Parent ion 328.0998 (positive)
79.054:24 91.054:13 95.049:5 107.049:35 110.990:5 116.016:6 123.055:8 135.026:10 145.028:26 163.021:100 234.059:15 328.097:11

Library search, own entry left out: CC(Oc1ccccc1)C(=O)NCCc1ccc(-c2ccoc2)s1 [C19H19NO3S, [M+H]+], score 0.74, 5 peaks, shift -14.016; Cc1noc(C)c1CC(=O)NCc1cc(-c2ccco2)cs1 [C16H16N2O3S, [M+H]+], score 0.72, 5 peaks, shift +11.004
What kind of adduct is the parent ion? [M+H]+
Neutral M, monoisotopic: 327.0929
Q: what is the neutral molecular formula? C18H17NO3S
Q: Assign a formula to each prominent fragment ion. 234.059 C12H12NO2S+, 163.021 C9H7OS+, 145.028 C9H5O2+, 107.049 C7H7O+, 79.054 C6H7+
Groups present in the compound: amide; benzene ring; furan; thiophene
Structure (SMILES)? CC(Oc1ccccc1)C(=O)NCc1ccc(-c2ccsc2)o1
Instrument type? Orbitrap ID-X
Energy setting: NCE 20/30/60 merged
